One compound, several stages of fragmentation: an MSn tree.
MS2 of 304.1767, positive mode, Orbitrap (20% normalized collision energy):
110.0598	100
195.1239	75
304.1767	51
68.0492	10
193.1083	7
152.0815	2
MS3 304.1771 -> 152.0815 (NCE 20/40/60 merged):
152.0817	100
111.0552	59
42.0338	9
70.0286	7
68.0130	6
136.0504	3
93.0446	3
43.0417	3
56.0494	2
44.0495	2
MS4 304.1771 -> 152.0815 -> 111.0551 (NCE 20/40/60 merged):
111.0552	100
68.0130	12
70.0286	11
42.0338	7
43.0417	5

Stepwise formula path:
C15H22N5O2+ -(C8H12N2O)-> C7H10N3O+ -(C2H3N)-> C5H7N2O+
1. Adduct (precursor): [M+H]+
2. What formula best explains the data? C15H21N5O2
3. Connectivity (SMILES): COc1cc(N2CCN(Cc3c(C)noc3C)CC2)ncn1
